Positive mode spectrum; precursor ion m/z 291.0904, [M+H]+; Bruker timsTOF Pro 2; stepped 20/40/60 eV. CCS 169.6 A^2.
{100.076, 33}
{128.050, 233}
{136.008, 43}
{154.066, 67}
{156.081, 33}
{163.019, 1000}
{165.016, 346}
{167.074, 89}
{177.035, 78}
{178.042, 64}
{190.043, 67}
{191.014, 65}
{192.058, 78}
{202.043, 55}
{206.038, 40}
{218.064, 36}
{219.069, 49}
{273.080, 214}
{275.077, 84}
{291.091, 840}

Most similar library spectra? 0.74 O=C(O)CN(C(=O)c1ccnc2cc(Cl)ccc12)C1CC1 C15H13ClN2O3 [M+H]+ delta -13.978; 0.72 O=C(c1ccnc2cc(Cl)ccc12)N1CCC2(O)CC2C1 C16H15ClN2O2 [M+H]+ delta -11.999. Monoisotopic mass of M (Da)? 290.0822. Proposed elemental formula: C15H15ClN2O2. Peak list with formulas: 273.080 C15H14ClN2O+; 219.069 C12H12ClN2+; 128.050 C9H6N+; 100.076 C5H10NO+. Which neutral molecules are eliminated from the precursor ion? H2O (water) to 273.080. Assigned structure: Clc1ccc2c(C(=O)NC3(C(C)O)CC3)ccnc2c1.
